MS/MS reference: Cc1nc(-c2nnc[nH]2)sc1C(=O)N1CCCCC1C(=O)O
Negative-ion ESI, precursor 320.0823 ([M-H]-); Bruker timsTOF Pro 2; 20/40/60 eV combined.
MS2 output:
93.021 / 100;
165.024 / 75 C6H5N4S-;
276.093 / 50 C12H14N5OS-;
320.082 / 22 C13H14N5O3S-;
70.997 / 7;
127.008 / 7;
242.103 / 3;
182.064 / 2
